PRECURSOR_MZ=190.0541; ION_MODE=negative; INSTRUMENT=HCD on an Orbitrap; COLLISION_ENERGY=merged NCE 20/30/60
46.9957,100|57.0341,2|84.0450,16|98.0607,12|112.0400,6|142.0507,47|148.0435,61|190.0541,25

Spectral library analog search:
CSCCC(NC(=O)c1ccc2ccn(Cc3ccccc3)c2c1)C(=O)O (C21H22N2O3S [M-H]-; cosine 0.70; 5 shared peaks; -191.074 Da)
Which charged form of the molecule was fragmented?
[M-H]-
Mass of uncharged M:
191.0616
What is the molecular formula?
C7H13NO3S
Which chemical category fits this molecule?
Organic acids and derivatives > Carboxylic acids and derivatives > Amino acids, peptides, and analogues
Give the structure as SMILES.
OC(=O)C(CCSC)NC(C)=O
Name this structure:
N-Acetyl-L-methionine
